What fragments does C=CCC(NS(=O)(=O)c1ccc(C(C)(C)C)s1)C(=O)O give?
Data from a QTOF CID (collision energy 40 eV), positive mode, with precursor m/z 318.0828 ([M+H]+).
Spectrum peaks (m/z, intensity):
m/z	int	Annotation
79.042	0.04	C5H5N+
84.060	0.67
91.056	0.58
97.030	0.35	C5H5O2+
112.024	0.03
142.049	0.18
162.105	1.00
166.065	0.19
206.124	0.08
